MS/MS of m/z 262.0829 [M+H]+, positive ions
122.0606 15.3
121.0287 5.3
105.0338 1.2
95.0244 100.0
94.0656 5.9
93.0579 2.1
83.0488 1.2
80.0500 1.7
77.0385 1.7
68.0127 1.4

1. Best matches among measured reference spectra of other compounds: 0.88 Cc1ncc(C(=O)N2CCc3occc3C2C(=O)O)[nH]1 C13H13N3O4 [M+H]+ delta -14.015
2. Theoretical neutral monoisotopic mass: 261.0750
3. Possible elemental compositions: C9H12FN3O5 (-1.8 ppm), C12H11N3O4 (+2.6 ppm), C15H10F3N (-3.5 ppm), C9H15ClF3NO2 (+4.9 ppm); 27 CHNOPSFCl formulas within 10 ppm
4. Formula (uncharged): C12H11N3O4
5. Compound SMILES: O=C(O)C1c2ccoc2CCN1C(=O)c1cn[nH]c1
6. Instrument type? Bruker timsTOF Pro 2
7. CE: 60 eV
8. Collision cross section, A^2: 155.4
